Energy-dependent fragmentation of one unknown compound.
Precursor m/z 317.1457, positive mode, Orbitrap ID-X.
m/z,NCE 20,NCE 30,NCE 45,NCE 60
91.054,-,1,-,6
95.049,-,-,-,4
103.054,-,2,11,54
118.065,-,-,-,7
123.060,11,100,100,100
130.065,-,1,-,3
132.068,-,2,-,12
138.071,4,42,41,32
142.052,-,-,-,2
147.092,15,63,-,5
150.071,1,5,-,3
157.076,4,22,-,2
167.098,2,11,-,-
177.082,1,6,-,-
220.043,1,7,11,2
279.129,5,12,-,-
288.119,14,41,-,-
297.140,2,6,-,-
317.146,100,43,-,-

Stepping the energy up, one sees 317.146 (C18H19F2N2O+) lose its lead to 123.060 (C8H8F+).
{"adduct": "[M+H]+", "fragments": "288.119 C17H16F2NO+; 279.129 C18H16FN2+; 167.098 C9H12FN2+; 157.076 C10H9N2+; 147.092 C9H11N2+; 138.071 C8H9FN+; 132.068 C8H8N2+; 123.060 C8H8F+", "formula": "C18H18F2N2O", "smiles": "CC(C(=O)Nc1ccc2c(c1F)CCNC2)c1ccccc1F"}
